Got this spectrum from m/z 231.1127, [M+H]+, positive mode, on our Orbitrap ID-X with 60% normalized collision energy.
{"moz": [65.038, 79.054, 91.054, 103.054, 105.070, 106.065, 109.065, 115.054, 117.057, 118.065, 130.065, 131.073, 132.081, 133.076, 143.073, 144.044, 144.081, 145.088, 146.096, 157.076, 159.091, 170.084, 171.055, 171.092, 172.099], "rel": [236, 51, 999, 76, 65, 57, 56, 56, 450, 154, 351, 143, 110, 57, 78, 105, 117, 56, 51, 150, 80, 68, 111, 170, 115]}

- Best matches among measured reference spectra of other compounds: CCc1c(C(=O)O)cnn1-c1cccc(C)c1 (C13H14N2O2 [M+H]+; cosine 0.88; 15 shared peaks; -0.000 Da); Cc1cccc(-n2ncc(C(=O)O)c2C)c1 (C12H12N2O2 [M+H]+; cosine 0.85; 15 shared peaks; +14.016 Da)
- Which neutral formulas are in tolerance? C13H14N2O2 (-0.5 ppm), C5H16ClFN6O (-1.7 ppm), C8H15ClN6 (+3.3 ppm), C6H14N8S (-3.4 ppm), C8H17F3N2S (-4.5 ppm); 6 CHNOPSFCl formulas within 5 ppm
- Candidate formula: C13H14N2O2
- Fragment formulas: 172.099 C11H12N2+, 171.092 C11H11N2+, 171.055 C10H7N2O+, 157.076 C10H9N2+, 91.054 C7H7+
- Structure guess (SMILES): CCc1c(C(=O)O)cnn1-c1ccccc1C
